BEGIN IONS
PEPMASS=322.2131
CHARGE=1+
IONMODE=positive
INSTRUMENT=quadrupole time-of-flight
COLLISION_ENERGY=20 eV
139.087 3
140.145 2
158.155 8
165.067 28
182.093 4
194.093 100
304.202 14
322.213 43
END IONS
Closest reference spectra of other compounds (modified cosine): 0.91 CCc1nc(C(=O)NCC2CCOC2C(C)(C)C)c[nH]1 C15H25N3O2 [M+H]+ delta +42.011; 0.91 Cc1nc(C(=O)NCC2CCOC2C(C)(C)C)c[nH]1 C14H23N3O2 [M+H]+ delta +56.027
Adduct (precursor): [M+H]+
Give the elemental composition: C17H27N3O3
Top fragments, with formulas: 304.202 C17H26N3O2+; 194.093 C9H12N3O2+; 165.067 C8H9N2O2+
Compound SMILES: COc1ccc(C)nc1NC(=O)NCC1CC(C)(C)OC1(C)C
